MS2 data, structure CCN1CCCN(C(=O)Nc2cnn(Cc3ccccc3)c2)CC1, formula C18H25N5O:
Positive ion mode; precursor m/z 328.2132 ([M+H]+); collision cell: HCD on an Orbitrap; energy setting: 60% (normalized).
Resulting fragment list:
**STRONG (> 30 %)** 58.0648 [C3H8N+]	86.0960 [C5H12N+]	101.1069 [C5H13N2+]	129.1381 [C7H17N2+]
**MEDIUM (5–30 %)** 44.0493 [C2H6N+]	72.0804 [C4H10N+]	84.0804 [C5H10N+]	91.0538 [C7H7+]	127.0861 [C6H11N2O+]	127.1225 [C7H15N2+]
**WEAK (≤ 5 %)** 56.0492 [C3H6N+]
